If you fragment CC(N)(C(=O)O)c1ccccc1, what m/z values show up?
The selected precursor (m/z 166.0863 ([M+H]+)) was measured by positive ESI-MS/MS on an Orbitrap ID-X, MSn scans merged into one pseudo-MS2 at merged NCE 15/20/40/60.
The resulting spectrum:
43.018 22
51.023 35
53.039 4
77.039 33
79.054 3
95.049 36
103.054 100
121.065 20
131.049 13
149.059 86
